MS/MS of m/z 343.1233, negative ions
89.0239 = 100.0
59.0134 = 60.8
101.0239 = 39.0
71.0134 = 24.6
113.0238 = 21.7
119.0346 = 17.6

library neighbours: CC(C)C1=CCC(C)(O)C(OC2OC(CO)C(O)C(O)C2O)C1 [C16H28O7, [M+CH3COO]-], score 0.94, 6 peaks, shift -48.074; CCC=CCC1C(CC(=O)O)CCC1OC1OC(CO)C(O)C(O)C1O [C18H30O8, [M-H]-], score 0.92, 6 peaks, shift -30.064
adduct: [M-H]-
neutral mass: 344.1319
candidate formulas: C13H25FO7S (+0.2 ppm), C15H22FN2O4P (+1.3 ppm), C10H20N10S2 (-2.3 ppm), C12H24O11 (-3.7 ppm); 33 CHNOPSFCl formulas within 5 ppm
formula: C12H24O11
class: Fatty acyl glycosides
smiles: OCC(O)C(O)C(OC1OC(CO)C(O)C(O)C1O)C(O)CO
reported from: Helianthus annuus
instrument: Orbitrap ID-X
collision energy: 30% (normalized)
